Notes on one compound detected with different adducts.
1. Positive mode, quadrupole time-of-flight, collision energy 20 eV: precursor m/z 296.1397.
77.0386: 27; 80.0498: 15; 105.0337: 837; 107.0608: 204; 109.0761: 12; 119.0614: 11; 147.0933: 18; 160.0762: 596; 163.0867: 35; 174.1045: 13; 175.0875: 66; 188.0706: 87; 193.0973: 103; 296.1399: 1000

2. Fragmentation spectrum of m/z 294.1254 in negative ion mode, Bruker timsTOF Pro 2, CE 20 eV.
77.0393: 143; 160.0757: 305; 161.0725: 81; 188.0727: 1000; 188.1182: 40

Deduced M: 295.1324 from 296.1397 as [M+H]+, 295.1327 from 294.1254 as [M-H]-.
Composition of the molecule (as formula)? C17H17N3O2. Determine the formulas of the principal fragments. from the [M-H]- precursor, 188.0727 C11H10NO2-; 161.0725 C9H9N2O-; 160.0757 C10H10NO-; 77.0393 C6H5-. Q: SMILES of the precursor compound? O=C(NCc1ccncc1)C1CCN1C(=O)c1ccccc1.
